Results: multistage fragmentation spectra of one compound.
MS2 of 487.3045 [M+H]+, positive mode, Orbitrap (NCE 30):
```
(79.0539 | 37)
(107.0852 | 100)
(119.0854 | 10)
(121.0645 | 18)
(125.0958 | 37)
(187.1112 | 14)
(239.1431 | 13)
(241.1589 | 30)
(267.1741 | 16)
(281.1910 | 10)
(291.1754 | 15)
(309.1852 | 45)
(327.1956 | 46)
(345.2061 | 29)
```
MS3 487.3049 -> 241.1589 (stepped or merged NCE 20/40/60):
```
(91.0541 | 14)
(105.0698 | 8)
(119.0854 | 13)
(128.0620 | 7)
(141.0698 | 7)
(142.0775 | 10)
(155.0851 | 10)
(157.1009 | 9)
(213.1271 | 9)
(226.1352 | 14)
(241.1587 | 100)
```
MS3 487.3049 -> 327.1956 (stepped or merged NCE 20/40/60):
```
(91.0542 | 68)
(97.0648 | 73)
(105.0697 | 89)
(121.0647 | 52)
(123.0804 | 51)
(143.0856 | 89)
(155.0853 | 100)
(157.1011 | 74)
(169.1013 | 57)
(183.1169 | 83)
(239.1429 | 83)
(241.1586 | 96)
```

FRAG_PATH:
C29H43O6+ -(C12H22O5)-> C17H21O+
C29H43O6+ -(C8H16O3)-> C21H27O3+
- Which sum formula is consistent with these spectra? C29H42O6
- What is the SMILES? CC12CCC(=O)C=C1CCC1C2C(O)CC2(C)C1CCC2(O)C(=O)COC(=O)CCC1CCCC1
- Can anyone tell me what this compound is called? Hydrocortisone cypionate
